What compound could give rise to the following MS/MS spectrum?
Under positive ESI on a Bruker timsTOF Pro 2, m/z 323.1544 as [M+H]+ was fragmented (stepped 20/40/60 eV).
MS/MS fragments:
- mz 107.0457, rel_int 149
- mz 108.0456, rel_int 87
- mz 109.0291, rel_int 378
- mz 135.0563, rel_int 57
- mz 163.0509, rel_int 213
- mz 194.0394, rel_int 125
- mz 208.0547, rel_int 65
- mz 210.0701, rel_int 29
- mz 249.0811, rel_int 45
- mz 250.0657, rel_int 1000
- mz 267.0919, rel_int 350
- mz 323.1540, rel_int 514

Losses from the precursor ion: C4H8 (butene) to 267.0919. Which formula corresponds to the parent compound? C15H22N4O2S. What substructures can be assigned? amide; thioether; furan. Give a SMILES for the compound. CCn1c(SCC(=O)NC(C)(C)C)nnc1-c1ccoc1C. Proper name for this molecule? N-tert-butyl-2-{[4-ethyl-5-(2-methylfuran-3-yl)-4H-1,2,4-triazol-3-yl]sulfanyl}acetamide.
